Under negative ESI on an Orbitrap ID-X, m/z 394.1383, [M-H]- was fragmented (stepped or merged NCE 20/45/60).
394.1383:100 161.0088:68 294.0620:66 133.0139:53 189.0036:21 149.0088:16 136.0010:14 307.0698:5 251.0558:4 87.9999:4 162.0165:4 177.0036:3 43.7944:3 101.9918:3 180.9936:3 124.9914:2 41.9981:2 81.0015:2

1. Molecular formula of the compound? C19H20F3N3O3
2. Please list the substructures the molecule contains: amide; tertiary amine; benzene ring; pyridine; morpholine; trifluoromethyl
3. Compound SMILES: N(C(=O)c1cc(C(F)(F)F)c[nH]c1=O)C(CN1CCOCC1)c1ccccc1
